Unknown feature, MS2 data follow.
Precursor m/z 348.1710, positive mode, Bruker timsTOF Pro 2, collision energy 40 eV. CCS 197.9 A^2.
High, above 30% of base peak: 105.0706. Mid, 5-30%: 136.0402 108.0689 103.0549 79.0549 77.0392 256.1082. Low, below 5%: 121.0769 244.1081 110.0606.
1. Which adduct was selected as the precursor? [M+H]+
2. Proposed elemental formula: C21H21N3O2
3. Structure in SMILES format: Cc1cc(=O)[nH]cc1C(=O)Nc1ccc(NCCc2ccccc2)cc1
